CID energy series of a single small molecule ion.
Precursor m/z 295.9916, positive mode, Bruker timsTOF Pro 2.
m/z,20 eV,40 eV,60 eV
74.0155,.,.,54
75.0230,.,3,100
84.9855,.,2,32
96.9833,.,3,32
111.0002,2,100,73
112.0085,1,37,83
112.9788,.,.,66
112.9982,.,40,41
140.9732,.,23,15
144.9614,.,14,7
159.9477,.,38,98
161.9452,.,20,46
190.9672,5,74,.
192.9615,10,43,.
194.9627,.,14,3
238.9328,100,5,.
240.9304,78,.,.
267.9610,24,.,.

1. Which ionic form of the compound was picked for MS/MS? [M+H-H2O]+
2. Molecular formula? C10H13Cl2NO4S
3. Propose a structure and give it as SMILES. COc1c(S(=O)(=O)NCC(C)O)ccc(Cl)c1Cl
